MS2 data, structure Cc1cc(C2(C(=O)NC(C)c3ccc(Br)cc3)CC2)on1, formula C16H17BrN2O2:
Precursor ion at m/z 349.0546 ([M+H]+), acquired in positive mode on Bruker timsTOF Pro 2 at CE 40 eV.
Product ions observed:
+++, above 30% of base peak	104.0625 [C8H8+] 182.9809 [C8H8Br+]
++, 5-30%	82.0294 [C4H4NO+] 103.0549 [C8H7+] 167.0824 [C8H11N2O2+]
+, below 5%	78.0474 [C6H6+] 94.0657 [C6H8N+] 122.0607 [C7H8NO+] 150.0553 [C8H8NO2+]
